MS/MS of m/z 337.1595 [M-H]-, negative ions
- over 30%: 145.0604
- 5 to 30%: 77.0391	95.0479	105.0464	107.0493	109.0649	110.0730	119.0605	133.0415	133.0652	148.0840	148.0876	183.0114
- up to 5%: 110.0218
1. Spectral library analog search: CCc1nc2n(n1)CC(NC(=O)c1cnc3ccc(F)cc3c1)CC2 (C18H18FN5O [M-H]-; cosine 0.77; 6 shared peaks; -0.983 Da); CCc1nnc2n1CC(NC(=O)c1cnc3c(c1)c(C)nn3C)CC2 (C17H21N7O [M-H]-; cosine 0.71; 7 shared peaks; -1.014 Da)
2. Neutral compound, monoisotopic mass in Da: 338.1667
3. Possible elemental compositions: C15H20F2N6O (+0.3 ppm), C25H22O (-0.9 ppm), C16H28ClFO4 (+2.3 ppm), C13H28ClN4O2P (+8.7 ppm); 42 CHNOPSFCl formulas within 10 ppm
4. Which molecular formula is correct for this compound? C15H20F2N6O
5. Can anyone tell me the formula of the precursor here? C15H19F2N6O-
6. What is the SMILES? CCc1nc2n(n1)CC(NC(=O)c1cn(CC(F)F)nc1C)CC2
7. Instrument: Bruker timsTOF Pro 2
8. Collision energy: 60 eV
9. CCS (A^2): 187.6
